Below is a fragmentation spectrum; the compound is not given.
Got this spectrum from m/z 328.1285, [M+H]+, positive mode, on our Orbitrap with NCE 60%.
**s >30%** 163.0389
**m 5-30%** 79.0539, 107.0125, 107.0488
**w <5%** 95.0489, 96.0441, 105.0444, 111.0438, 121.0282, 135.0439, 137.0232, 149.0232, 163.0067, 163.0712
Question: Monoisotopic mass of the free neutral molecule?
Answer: 327.1219
Question: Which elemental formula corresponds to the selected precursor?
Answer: C17H18N3O4+
Question: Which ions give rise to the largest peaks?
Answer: 163.0389 C9H7O3+; 121.0282 C7H5O2+; 107.0488 C7H7O+; 107.0125 C6H3O2+; 79.0539 C6H7+
Question: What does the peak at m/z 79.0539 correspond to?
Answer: C6H7+
Question: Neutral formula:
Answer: C17H17N3O4
Question: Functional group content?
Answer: amide, benzene ring, pyrrolidine
Question: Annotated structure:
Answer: C1CC(Oc2cnccn2)CN1C(=O)c1cccc2c1OCCO2
